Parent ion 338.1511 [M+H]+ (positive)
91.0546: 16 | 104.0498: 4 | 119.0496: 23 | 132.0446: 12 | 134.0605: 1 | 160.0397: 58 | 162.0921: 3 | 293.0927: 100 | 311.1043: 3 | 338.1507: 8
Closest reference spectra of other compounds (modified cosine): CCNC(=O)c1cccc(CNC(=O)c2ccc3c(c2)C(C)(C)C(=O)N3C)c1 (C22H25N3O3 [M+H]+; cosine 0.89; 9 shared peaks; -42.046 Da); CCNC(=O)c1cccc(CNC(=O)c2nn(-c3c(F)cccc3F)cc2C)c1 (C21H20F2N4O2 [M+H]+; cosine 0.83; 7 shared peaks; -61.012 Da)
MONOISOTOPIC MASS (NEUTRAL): 337.1426
Elemental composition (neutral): C19H19N3O3
What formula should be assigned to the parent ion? C19H20N3O3+
Fragment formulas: 293.0927 C17H13N2O3+; 162.0921 C10H12NO+; 160.0397 C9H6NO2+; 132.0446 C8H6NO+; 119.0496 C8H7O+; 104.0498 C7H6N+; 91.0546 C7H7+
Structure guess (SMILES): CCNC(=O)c1cccc(CNC(=O)c2ccc3c(c2)CC(=O)N3)c1
Which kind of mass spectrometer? Bruker timsTOF Pro 2
CE: stepped 20/40/60 eV
Collision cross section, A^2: 191.2
